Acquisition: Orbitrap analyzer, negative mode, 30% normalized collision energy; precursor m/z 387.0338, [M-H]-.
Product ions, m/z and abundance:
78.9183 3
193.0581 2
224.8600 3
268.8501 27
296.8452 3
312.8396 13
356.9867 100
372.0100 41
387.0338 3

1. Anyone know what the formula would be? C18H17BrN2O3
2. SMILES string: COc1cc(Nc2ccnc3ccc(Br)cc23)cc(OC)c1OC
3. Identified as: SGC-GAK-1
